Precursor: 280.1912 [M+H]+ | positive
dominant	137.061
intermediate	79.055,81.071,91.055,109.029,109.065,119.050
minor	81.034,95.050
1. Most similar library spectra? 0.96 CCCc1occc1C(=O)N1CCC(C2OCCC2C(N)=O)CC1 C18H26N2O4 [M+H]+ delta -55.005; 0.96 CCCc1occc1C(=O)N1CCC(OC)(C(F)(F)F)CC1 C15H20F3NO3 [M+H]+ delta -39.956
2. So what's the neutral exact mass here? 279.1834
3. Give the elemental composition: C16H25NO3
4. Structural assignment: CCCc1occc1C(=O)N1CCC(O)CC(C)(C)C1
5. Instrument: Bruker timsTOF Pro 2
6. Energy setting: 40 eV
7. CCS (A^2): 164.1
